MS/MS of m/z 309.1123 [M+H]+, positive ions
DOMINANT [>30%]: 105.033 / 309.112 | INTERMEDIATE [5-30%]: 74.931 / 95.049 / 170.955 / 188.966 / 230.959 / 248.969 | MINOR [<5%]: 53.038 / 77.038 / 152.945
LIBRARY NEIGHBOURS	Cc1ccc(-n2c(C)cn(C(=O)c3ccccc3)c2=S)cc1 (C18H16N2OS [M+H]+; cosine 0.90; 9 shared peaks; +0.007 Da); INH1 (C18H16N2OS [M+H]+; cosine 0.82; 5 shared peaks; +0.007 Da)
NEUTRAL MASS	308.1049
FORMULA	C19H16O4
PRECURSOR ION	C19H17O4+
FRAGMENTS	105.033 C7H5O+, 95.049 C6H7O+
RDBE	12
SMILES	O=C(Oc1cc2oc(=O)cc(C)c2cc1CC)c1ccccc1
INSTRUMENT	Orbitrap ID-X
COLLISION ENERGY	stepped or merged NCE 20/30/60
